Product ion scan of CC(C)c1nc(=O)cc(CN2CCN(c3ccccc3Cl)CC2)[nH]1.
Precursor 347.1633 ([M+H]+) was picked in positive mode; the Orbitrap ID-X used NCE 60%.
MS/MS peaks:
154.042:100
70.065:99
166.042:65
194.060:48
194.129:37
119.073:35
209.084:29
138.010:27
